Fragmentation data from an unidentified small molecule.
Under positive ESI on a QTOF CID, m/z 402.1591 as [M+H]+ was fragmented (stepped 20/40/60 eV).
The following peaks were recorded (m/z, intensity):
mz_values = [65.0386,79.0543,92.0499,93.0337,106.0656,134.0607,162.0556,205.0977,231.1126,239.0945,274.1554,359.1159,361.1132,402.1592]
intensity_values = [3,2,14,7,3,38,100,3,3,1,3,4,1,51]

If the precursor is [M+H]+, then M = 402.1591 - 1.0073 = 401.1518 Da.
Mass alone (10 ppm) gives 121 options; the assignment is C21H24ClN3O3, error +3.0 ppm, RDBE 11.
The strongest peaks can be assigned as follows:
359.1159 C19H20ClN2O3+, loss of C2H5N
162.0556 C9H8NO2+, loss of C12H17ClN2O
134.0607 C8H8NO+, loss of C13H17ClN2O2
93.0337 C6H5O+, loss of C15H20ClN3O2
92.0499 C6H6N+, loss of C15H19ClN2O3
Fragment-to-structure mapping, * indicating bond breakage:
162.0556 *C(=O)c1cccc(NC(C)=O)c1
134.0607 *c1cccc(NC(C)=O)c1
93.0337 *Oc1ccc(*)cc1
92.0499 *Nc1cccc(*)c1
Hit: N-(3-{4-[2-(4-chlorophenoxy)ethyl]piperazine-1-carbonyl}phenyl)acetamide, C21H24ClN3O3, c1cc(Cl)ccc1OCCN1CCN(C(=O)c2cccc(NC(C)=O)c2)CC1
